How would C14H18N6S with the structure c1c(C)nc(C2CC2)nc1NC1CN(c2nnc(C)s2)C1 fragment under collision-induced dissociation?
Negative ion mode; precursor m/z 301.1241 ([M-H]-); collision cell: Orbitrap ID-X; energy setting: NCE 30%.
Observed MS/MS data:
57.975,240
99.002,1000 C3H3N2S-
114.013,261 C3H4N3S-
140.029,205 C5H6N3S-
148.088,420 C8H10N3-
174.104,657 C10H12N3-
228.126,328
301.125,264 C14H17N6S-
